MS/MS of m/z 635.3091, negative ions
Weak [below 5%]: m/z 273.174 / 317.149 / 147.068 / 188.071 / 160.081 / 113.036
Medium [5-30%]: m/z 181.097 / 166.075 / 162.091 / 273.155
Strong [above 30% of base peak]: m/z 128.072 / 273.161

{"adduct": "[2M-H]-", "formula": "C17H22N2O4", "fragments": "273.161 C16H21N2O2-; 181.097 C9H13N2O2-; 128.072 C6H10NO2-", "rdbe": "8", "smiles": "Cc1ccc(C(=O)N(C)CC(=O)N2CCCC(C(=O)O)C2)cc1", "instrument": "Bruker timsTOF Pro 2", "collision_energy": "60 eV", "ccs": "244.8"}
